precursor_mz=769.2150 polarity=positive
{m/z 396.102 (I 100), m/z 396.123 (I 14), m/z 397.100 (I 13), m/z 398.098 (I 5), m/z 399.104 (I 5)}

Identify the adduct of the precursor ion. [2M+Na]+
Neutral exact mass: 373.1115
Based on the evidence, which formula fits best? C17H24ClNO4S
Instrument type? Bruker timsTOF Pro 2
Which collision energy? 60 eV
Collision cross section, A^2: 259.4
